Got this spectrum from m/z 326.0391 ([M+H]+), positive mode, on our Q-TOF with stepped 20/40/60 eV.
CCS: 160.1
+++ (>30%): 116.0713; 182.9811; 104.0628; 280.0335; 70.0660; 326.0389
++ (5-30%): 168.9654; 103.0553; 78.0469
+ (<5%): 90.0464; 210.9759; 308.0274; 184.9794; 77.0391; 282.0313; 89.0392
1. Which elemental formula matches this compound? C14H16BrNO3
2. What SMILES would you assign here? O=C(O)C1CCCN1C(=O)CCc1cccc(Br)c1
